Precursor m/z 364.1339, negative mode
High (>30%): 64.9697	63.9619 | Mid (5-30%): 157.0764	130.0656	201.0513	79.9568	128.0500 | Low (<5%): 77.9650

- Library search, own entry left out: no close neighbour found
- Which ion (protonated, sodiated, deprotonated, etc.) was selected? [M-H]-
- Neutral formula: C17H23N3O4S
- Report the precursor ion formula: C17H22N3O4S-
- Give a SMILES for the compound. CC1CCN(S(=O)(=O)NC(Cc2c[nH]c3ccccc23)C(=O)O)CC1
- Instrument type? Orbitrap ID-X
- Collision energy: 60% (normalized)
